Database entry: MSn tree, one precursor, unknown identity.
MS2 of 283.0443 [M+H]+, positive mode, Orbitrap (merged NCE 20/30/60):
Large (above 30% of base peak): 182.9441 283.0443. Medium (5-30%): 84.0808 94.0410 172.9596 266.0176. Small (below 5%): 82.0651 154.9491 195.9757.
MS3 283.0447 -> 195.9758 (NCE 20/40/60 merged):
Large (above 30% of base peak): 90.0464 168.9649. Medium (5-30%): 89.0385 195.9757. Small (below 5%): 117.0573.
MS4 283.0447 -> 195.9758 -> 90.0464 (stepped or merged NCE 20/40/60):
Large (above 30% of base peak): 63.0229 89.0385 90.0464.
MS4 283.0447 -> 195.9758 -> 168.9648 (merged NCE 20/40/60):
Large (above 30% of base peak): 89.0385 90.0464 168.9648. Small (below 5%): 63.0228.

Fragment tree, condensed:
C12H16BrN2O+ -(C4H9NO)-> C8H7BrN+ -(CHN)-> C7H6Br+
formula	C12H15BrN2O
smiles	NCC1CCN(C(=O)c2ccc(Br)cc2)C1
